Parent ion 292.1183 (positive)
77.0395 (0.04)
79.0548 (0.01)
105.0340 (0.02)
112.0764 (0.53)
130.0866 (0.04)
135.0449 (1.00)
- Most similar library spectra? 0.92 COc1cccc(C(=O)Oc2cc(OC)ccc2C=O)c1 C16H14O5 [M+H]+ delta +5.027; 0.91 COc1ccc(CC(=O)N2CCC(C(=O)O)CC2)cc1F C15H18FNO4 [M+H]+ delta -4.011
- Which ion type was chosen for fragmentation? [M+H]+
- what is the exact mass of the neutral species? 291.1107
- Formulas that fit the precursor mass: C15H17NO5 (+1.2 ppm), C10H20F3NO3S (-2.0 ppm), C8H15ClFN9 (-4.4 ppm), C10H18ClF4N3 (-5.2 ppm); 27 CHNOPSFCl formulas within 10 ppm
- MolecularFormula: C15H17NO5
- Report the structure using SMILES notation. O=C(Cc1ccc2c(c1)OCO2)NC1CCC(C(=O)O)C1
- Instrument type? Bruker timsTOF Pro 2
- Which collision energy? 40 eV
- CCS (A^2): 166.9
